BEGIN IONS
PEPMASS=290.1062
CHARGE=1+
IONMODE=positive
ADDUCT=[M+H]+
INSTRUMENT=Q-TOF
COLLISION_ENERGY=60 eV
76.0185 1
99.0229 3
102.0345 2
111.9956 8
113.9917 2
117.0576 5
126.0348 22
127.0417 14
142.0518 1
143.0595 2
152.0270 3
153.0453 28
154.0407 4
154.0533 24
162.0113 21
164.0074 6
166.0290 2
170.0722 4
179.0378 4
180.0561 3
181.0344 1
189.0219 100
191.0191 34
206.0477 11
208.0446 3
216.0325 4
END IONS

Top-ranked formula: C15H16ClN3O
Can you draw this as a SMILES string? CC(C)(C)C(=O)Nc1ccc(-c2ncccc2Cl)cn1
